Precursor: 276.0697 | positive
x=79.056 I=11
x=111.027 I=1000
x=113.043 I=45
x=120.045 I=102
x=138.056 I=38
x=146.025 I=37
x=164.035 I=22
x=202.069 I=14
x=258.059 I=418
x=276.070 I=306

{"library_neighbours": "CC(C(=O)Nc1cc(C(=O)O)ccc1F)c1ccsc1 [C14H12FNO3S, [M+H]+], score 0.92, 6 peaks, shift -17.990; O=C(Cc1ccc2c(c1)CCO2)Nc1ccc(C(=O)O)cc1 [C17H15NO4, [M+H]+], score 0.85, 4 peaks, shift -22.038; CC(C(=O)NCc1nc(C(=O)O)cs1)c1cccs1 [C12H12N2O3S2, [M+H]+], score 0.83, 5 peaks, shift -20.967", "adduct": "[M+H]+", "neutral_mass": "275.0616", "formula": "C14H13NO3S", "fragments": "258.059 C14H12NO2S+, 138.056 C7H8NO2+, 120.045 C7H6NO+, 113.043 C6H9S+, 111.027 C6H7S+", "neutral_losses": "H2O (water) to 258.059", "smiles": "CC(C(=O)Nc1cccc(C(=O)O)c1)c1ccsc1", "instrument": "Bruker timsTOF Pro 2", "collision_energy": "20 eV", "ccs": "165.2"}
